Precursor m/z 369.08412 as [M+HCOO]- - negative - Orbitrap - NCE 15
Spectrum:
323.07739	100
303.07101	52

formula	C14H14F2N4OS
smiles	O=C(NC1CN(c2ncnc3ccsc23)C1)C1CC(F)(F)C1
